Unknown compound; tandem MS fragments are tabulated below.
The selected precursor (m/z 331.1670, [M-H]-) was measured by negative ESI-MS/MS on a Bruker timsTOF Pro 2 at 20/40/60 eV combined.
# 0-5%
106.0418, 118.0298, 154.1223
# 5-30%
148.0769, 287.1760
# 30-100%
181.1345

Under [M-H]-, neutral M equals 331.1670 + 1.0073 = 332.1743 Da.
Note: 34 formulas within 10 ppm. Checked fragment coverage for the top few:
C11H24N8O2S 0.0 ppm, 100%
C18H24N2O4 +2.0 ppm, 100%
C12H25N6O3P +5.1 ppm, 100%
Fragment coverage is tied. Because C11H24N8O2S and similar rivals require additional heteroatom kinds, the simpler C18H24N2O4 is chosen (+2.0 ppm; RDBE 8).
With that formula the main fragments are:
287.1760 C17H23N2O2-, loss of carbon dioxide (CO2)
181.1345 C10H17N2O-, loss of C8H6O3
154.1223 C9H16NO-, loss of C9H7NO3
148.0769 C9H10NO-, loss of C9H13NO3
Explained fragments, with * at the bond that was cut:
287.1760 *C1c2ccccc2OCCN1C(=O)CN1CCC(C)CC1
181.1345 *CCN(*)C(=O)CN1CCC(C)CC1
148.0769 *C1c2ccccc2OCCN1*
Result: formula C18H24N2O4, SMILES CC1CCN(CC(=O)N2CCOc3ccccc3C2C(=O)O)CC1
